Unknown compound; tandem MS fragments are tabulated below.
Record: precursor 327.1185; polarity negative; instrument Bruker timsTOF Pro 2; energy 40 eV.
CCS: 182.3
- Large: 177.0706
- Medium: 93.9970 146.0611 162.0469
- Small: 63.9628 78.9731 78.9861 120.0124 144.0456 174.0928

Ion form [M-H]-; neutral M computed as 327.1185 + 1.0073 = 328.1258.
Of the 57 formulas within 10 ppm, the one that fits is C15H21FN2O3S (+0.3 ppm, RDBE 6).
What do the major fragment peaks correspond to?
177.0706 C6H13N2O2S-, loss of C9H7FO
162.0469 C5H10N2O2S-, loss of C10H10FO
146.0611 C9H8NO-, loss of C6H12FNO2S
120.0124 C3H6NO2S-, loss of C12H14FNO
93.9970 CH4NO2S-, loss of C14H16FNO
78.9861 CH3O2S-, loss of C14H17FN2O
63.9628 O2S-, loss of C15H20FN2O
Product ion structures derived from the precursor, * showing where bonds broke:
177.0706 *N1CCC(NS(C)(=O)=O)CC1
162.0469 *N1CCC(NS(*)(=O)=O)CC1
93.9970 *NS(C)(=O)=O
78.9861 *S(C)(=O)=O
Identified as N-{1-[3-(2-fluorophenyl)propanoyl]piperidin-4-yl}methanesulfonamide (C15H21FN2O3S); SMILES: CS(=O)(=O)NC1CCN(C(=O)CCc2ccccc2F)CC1
